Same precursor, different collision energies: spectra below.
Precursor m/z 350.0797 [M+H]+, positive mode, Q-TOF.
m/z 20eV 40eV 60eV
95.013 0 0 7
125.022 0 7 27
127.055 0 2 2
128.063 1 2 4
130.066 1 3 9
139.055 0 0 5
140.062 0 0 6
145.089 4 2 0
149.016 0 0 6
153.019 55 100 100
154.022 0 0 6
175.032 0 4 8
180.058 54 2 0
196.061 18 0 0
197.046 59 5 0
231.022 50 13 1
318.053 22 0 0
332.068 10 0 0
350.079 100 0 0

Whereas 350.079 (C17H17ClNO5+) is the most intense fragment under gentle conditions, 153.019 (C7H5O4+) prevails under harsh ones.
Fragment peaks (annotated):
318.053 C16H13ClNO4+; 231.022 C13H8ClO2+; 197.046 C9H9O5+; 196.061 C9H10NO4+; 180.058 C10H11ClN+; 153.019 C7H5O4+; 125.022 C6H5O3+
Top-ranked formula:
C17H16ClNO5
Deduced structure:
COC(=O)c1ccc(C(=O)N2CCOC(c3cccc(Cl)c3)C2)o1
Best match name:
methyl 5-[2-(3-chlorophenyl)morpholine-4-carbonyl]furan-2-carboxylate
